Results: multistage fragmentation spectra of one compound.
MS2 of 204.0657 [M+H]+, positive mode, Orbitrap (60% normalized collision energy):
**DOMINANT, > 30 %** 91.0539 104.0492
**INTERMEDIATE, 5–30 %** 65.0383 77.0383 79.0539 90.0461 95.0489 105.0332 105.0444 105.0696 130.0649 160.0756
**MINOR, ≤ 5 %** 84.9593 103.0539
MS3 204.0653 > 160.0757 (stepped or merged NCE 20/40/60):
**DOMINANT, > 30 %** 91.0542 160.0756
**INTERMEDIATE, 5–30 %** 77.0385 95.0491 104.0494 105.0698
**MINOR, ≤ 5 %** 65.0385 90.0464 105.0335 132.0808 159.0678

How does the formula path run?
C11H10NO3+ -(CO2)-> C10H10NO+
Q: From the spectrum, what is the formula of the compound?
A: C11H9NO3
Q: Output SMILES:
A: Cc1nc(-c2ccccc2)oc1C(=O)O
Q: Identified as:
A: 4-methyl-2-phenyl-1,3-oxazole-5-carboxylic Acid
